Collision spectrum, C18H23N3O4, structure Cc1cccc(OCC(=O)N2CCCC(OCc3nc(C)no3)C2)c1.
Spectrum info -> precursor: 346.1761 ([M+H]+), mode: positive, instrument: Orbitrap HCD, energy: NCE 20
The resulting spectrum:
58.065	6
84.081	24
96.081	6
112.112	62
121.065	9
178.087	4
198.124	3
204.139	28
210.124	6
226.025	3
232.134	43
238.120	9
346.178	100
